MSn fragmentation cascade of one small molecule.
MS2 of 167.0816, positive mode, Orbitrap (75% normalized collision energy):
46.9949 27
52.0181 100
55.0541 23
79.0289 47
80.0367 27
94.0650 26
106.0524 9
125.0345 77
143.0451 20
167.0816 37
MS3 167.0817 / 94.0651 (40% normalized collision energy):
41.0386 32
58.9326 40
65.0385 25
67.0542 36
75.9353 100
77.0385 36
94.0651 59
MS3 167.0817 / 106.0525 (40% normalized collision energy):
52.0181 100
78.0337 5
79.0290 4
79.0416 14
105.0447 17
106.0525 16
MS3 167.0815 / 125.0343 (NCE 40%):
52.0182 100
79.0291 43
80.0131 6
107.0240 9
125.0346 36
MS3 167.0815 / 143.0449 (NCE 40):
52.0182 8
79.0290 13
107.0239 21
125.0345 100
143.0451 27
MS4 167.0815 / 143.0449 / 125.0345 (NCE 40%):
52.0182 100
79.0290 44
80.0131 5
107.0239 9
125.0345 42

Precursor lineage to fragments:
C8H11N2O2+, minus C2H5O2 gives C6H6N2+
C8H11N2O2+, minus C3H6 gives C5H5N2O2+
1. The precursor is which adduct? [M+H]+
2. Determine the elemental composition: C8H10N2O2
3. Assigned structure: O=C(O)c1cn2c(n1)CCCC2
